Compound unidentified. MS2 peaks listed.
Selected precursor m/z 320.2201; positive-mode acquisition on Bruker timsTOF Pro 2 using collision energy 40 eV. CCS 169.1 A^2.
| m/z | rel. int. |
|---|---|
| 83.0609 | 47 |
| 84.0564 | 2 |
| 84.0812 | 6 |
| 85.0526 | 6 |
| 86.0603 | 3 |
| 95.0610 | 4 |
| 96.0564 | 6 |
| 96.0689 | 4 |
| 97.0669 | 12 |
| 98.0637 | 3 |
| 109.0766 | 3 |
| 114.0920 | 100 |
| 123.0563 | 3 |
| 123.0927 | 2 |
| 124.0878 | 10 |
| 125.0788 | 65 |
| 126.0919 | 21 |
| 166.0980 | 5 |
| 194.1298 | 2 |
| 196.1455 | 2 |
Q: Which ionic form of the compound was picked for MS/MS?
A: [M+H]+
Q: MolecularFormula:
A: C15H25N7O
Q: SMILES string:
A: CCN1CCOC(CNCc2cnnn2C)C1c1cncn1C
